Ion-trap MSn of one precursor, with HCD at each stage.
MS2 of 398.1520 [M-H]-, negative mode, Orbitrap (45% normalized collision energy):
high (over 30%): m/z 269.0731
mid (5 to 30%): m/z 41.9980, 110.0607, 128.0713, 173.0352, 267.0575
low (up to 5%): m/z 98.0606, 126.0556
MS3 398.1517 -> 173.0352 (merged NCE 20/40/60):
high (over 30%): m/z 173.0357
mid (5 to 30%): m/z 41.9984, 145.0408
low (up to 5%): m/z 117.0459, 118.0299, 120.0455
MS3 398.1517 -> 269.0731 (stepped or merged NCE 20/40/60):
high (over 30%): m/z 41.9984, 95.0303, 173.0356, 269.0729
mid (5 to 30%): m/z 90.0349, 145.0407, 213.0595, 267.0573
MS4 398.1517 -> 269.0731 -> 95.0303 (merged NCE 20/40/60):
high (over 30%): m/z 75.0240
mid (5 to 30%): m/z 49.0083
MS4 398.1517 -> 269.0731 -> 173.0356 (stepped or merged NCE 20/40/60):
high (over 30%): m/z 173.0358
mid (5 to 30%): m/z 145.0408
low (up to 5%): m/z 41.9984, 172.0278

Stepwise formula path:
C21H21FN3O4- -(C12H16FNO2)-> C9H5N2O2-
C21H21FN3O4- -(C6H11NO2)-> C15H10FN2O2- -(C9H6N2O2)-> C6H4F-
C21H21FN3O4- -(C6H11NO2)-> C15H10FN2O2- -(C6H5F)-> C9H5N2O2-
Which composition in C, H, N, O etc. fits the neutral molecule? C21H22FN3O4
Predicted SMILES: NC(=O)C1(CNC(=O)c2cccc(NC(=O)c3ccc(F)cc3)c2)CCOCC1
